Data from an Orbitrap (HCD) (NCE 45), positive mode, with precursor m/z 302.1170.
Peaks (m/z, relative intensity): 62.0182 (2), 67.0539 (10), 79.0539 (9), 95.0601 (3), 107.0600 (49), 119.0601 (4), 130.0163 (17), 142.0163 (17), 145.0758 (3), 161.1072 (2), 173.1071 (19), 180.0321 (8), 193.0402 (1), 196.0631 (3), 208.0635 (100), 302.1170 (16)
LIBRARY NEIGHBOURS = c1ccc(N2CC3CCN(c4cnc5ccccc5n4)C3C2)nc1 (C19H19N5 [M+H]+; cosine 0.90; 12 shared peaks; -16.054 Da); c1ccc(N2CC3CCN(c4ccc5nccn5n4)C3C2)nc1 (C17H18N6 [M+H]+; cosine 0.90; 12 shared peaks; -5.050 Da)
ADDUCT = [M+H]+
CANDIDATE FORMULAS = C15H16ClN5 (+1.0 ppm), C10H21FNO6P (+2.2 ppm), C7H20ClN7O2S (+3.2 ppm); 20 CHNOPSFCl formulas within 5 ppm
FORMULA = C15H16ClN5
FRAGMENTS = 208.0635 C10H11ClN3+; 180.0321 C8H7ClN3+; 173.1071 C11H13N2+; 142.0163 C5H5ClN3+; 130.0163 C4H5ClN3+; 107.0600 C6H7N2+; 79.0539 C6H7+; 67.0539 C5H7+
GROUPS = pyridine, pyrrolidine, pyrimidine, aryl chloride
SMILES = Clc1cnc(N2CCC3CN(c4ccccn4)CC32)nc1
